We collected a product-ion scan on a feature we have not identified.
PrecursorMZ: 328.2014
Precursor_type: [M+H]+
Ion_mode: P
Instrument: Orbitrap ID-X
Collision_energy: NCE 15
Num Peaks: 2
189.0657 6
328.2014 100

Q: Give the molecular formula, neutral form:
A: C19H25N3O2
Q: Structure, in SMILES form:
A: O=c1c2ccccc2nc(N2CCC3CCCCC3C2)n1CCO
